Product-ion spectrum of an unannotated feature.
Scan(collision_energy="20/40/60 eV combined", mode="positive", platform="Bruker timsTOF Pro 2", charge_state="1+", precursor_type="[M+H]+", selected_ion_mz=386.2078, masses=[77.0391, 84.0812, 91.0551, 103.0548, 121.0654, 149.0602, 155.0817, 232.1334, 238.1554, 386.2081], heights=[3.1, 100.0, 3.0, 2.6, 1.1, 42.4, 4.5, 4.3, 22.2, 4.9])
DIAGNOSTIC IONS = 91.0551 = benzyl/tropylium, 84.0812 = tetrahydropyridinium (piperidine type), 77.0391 = phenyl
FORMULA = C21H27N3O4
SMILES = CCc1ccc(O)c(C(=O)N2CCCCC2c2nnc(C3CCOCC3)o2)c1
